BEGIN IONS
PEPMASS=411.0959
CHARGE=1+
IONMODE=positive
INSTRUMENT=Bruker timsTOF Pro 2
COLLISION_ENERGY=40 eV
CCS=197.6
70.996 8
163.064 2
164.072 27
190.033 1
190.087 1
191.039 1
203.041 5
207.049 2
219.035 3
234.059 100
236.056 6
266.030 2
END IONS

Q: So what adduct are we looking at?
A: [M+H]+
Q: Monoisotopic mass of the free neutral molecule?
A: 410.0871
Q: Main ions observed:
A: 234.059 C12H12NO2S+
Q: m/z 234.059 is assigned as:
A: C12H12NO2S+
Q: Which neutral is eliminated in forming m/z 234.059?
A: C8H7N3S
Q: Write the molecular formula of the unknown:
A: C20H18N4O2S2
Q: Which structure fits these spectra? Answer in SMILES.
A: COc1ccc(-c2nc(CSc3ncn(-c4ccccc4)n3)cs2)cc1OC
